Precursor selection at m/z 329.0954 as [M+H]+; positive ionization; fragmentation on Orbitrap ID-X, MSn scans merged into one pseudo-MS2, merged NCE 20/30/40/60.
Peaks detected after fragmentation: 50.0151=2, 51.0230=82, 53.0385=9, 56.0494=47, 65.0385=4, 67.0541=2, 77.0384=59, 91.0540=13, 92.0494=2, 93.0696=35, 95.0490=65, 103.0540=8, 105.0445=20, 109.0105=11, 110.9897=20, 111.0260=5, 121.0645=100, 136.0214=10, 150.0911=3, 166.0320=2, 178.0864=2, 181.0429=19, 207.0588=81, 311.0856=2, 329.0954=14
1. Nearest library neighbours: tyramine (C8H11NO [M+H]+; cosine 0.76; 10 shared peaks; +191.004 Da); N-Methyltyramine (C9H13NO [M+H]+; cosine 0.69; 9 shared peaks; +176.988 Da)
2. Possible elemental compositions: C17H16N2O3S (-0.1 ppm), C15H18FO5P (+1.6 ppm), C12H19F3N2OS2 (-2.9 ppm), C17H14ClFN4 (-3.0 ppm); 37 CHNOPSFCl formulas within 5 ppm
3. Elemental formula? C17H16N2O3S
4. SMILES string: CC(Oc1ccccc1)C(=O)NCc1cc(-c2cccs2)on1
